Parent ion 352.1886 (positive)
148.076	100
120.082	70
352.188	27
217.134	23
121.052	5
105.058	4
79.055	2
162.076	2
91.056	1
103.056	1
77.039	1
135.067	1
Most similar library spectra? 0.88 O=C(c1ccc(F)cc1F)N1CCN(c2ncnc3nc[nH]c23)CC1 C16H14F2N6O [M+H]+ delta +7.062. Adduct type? [M+H]+. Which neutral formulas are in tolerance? C18H21N7O (+1.6 ppm), C16H26N5O2P (-3.1 ppm), C9H24F3N7O4 (-8.2 ppm), C11H26N7O4P (+8.4 ppm), C10H22FN9O4 (+9.8 ppm); 41 CHNOPSFCl formulas within 10 ppm. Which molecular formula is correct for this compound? C18H21N7O. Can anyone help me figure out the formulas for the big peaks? 217.134 C13H17N2O+, 148.076 C9H10NO+, 120.082 C8H10N+. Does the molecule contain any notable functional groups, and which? amide, aniline nitrogen, benzene ring, piperazine. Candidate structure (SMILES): CN(C)c1cccc(C(=O)N2CCN(c3ccc4nncn4n3)CC2)c1. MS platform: Bruker timsTOF Pro 2. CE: 40 eV. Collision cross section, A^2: 171.8.
